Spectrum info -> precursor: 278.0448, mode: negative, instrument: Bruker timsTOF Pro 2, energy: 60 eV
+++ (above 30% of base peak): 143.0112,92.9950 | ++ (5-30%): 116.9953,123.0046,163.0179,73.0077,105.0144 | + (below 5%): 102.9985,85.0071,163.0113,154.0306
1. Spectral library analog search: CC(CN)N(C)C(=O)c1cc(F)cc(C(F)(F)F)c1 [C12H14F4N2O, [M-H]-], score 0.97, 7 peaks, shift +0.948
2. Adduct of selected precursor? [M-H]-
3. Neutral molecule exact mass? 279.0519
4. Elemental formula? C11H9F4NO3
5. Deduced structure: CC(NC(=O)c1cc(F)cc(C(F)(F)F)c1)C(=O)O
